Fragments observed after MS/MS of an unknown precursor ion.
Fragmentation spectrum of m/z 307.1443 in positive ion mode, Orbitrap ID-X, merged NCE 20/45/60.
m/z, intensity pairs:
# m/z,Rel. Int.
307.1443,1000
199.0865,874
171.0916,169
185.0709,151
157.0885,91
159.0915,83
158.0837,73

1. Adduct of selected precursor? [M+H]+
2. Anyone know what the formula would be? C19H18N2O2
3. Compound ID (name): N-(2-methylquinolin-5-yl)-2-(m-tolyloxy)acetamide
4. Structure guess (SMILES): Cc1cccc(OCC(=O)Nc2cccc3nc(C)ccc23)c1
